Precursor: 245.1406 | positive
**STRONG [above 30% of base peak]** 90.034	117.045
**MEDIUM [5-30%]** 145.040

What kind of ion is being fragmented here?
[M+H]+
Exact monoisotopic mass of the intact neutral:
244.1324
Candidate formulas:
C13H16N4O (+3.7 ppm), C12H21ClN2O (-3.8 ppm), C8H16F4N4 (+9.1 ppm); 9 CHNOPSFCl formulas within 10 ppm
Give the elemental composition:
C13H16N4O
Which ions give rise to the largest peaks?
145.040 C8H5N2O+, 117.045 C7H5N2+
Total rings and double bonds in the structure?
8
Which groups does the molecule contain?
amide, secondary amine, benzene ring, piperazine, pyrazole
SMILES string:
CC1CN(C(=O)c2cccc3cn[nH]c23)CCN1
Instrument:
Bruker timsTOF Pro 2
Energy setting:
60 eV
